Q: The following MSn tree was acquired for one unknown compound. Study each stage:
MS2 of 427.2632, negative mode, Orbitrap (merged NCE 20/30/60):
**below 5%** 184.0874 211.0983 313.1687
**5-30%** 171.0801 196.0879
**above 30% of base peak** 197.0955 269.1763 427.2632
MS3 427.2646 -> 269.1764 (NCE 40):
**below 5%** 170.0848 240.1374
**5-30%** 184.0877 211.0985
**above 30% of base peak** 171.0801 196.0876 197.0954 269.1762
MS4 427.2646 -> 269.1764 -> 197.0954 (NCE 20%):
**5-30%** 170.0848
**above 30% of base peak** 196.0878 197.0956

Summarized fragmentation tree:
C23H35N6S- -(C7H14N2S)-> C16H21N4- -(C4H10N)-> C12H11N3-
1. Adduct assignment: [M-H]-
2. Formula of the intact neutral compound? C23H36N6S
3. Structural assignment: C1CN(CC)CCN1c1cc(C)c2cc(NC(=S)NCCN(CC)CC)ccc2n1
4. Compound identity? D-I03
